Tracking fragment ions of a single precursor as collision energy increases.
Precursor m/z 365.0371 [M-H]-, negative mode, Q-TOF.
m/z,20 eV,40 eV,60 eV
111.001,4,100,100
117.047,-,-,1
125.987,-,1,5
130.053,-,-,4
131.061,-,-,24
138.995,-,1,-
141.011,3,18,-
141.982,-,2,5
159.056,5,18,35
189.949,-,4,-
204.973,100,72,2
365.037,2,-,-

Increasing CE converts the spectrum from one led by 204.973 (C7H6ClO3S-) to one led by 111.001 (C6H4Cl-).
{"fragments": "204.973 C7H6ClO3S-, 159.056 C9H7N2O-, 141.011 C7H6ClO-, 131.061 C8H7N2-, 111.001 C6H4Cl-", "formula": "C16H15ClN2O4S", "smiles": "COc1ccc(S(=O)(=O)N2c3ccccc3NC(=O)C2C)cc1Cl"}
